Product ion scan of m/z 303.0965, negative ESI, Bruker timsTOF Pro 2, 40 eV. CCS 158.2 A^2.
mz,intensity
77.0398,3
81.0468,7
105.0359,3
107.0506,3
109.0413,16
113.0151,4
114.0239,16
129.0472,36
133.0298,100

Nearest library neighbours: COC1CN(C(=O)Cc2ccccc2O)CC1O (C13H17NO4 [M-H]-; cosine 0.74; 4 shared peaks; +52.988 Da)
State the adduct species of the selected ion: [M-H]-
Suggest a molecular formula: C13H15F3N2O3
Identify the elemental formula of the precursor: C13H14F3N2O3-
Which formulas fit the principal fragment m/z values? 133.0298 C8H5O2-, 129.0472 C5H6FN2O-, 109.0413 C5H5N2O-
Seeing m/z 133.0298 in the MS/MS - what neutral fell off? C5H9F3N2O
Tentative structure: C(F)(F)(F)CN(C)C(=O)CNC(=O)Cc1ccccc1O
